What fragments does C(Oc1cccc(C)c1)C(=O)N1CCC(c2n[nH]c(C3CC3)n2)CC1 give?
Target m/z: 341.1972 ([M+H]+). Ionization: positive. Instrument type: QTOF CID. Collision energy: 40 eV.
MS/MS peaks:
1) 82.066 (Intensität 51) [C5H8N+]
2) 91.055 (Intensität 228) [C7H7+]
3) 93.071 (Intensität 68) [C7H9+]
4) 96.082 (Intensität 135) [C6H10N+]
5) 110.073 (Intensität 91) [C5H8N3+]
6) 121.066 (Intensität 248) [C8H9O+]
7) 136.088 (Intensität 999) [C7H10N3+]
8) 148.088 (Intensität 46) [C8H10N3+]
9) 149.095 (Intensität 38)
10) 150.103 (Intensität 63) [C8H12N3+]
11) 162.103 (Intensität 513) [C9H12N3+]
12) 176.119 (Intensität 94) [C10H14N3+]
13) 177.114 (Intensität 48) [C9H13N4+]
14) 191.130 (Intensität 900) [C10H15N4+]
15) 193.146 (Intensität 298) [C10H17N4+]
16) 205.146 (Intensität 377) [C11H17N4+]
17) 233.141 (Intensität 215) [C12H17N4O+]
18) 323.187 (Intensität 51) [C19H23N4O+]
19) 341.199 (Intensität 32) [C19H25N4O2+]
